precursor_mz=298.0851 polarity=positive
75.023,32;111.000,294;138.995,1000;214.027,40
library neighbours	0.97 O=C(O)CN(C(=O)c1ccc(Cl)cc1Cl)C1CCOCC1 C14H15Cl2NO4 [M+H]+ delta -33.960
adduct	[M+H]+
candidate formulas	C12H15N3O4S (-1.7 ppm), C14H16ClNO4 (+3.5 ppm), C12H13ClFN5O (-4.9 ppm), C9H16ClF4NO3 (+7.9 ppm); 45 CHNOPSFCl formulas within 10 ppm
formula	C14H16ClNO4
smiles	C(=O)(c1ccccc1Cl)N(CC(=O)O)C1CCOCC1
instrument	Bruker timsTOF Pro 2
collision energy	stepped 20/40/60 eV
ccs	160.5
